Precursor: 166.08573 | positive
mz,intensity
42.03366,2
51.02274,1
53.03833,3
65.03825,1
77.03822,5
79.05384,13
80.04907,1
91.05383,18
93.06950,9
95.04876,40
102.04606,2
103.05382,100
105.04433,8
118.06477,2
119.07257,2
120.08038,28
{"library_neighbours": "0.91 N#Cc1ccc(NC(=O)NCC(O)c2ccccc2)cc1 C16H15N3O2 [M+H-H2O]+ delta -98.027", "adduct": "[M+H]+", "formula": "C9H11NO2", "neutral_losses": "CH2O2 (formic acid (or H2O + CO)) to 120.08038, C2H5NO2 (glycine) to 91.05383", "name": "L-phenylalanine", "smiles": "NC(Cc1ccccc1)C(=O)O", "reported_from": "Caenorhabditis elegans, Escherichia coli, Atractylodes lancea, Atractylodes japonica and 25 more", "instrument": "Orbitrap ID-X", "collision_energy": "60% (normalized)"}
